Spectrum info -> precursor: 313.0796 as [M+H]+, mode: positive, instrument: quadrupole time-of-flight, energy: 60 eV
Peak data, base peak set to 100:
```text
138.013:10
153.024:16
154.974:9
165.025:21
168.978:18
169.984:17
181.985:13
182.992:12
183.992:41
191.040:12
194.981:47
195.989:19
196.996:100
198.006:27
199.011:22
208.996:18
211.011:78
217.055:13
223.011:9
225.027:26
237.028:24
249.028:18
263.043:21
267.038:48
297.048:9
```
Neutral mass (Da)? 312.0715. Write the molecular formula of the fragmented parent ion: C12H17N4O2S2+. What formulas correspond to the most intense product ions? 267.038 C10H11N4OS2+; 225.027 C8H9N4S2+; 211.011 C7H7N4S2+; 196.996 C6H5N4S2+; 194.981 C6H3N4S2+. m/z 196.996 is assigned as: C6H5N4S2+. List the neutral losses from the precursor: C4H8O2 (C4H8O2) to 225.027. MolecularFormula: C12H16N4O2S2. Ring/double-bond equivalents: 7. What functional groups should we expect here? alcohol, aniline nitrogen, thioether, piperidine, thiazole, pyrimidine. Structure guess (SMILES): CSc1nc2ncnc(N3CCCC(O)(CO)C3)c2s1.
